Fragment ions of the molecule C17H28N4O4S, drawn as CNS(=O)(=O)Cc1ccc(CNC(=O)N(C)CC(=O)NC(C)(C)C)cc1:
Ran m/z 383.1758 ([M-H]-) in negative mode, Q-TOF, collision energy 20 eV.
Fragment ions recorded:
93.9967	126
118.0667	83
143.1195	370
189.1044	29
239.0502	999
288.1728	814
383.1771	337
Collision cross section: 183.5
